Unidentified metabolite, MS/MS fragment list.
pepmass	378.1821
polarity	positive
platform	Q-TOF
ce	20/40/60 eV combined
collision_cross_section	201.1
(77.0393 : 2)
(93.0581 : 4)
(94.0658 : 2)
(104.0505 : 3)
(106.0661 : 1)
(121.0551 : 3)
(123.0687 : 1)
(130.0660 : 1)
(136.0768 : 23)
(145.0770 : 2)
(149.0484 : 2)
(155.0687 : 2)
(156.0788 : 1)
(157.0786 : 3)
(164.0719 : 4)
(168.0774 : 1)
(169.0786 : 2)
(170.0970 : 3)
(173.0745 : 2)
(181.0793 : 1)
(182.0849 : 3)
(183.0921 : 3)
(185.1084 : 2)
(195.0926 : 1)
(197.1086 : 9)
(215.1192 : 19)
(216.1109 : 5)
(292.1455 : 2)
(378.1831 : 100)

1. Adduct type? [M+H]+
2. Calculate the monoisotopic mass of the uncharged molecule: 377.1739
3. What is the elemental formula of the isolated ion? C22H24N3O3+
4. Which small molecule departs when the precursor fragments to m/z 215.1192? C9H9NO2
5. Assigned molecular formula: C22H23N3O3
6. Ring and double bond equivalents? 13
7. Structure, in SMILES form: COc1ccc(NC(=O)C2CCOC2c2cnn(-c3ccccc3)c2)c(C)c1
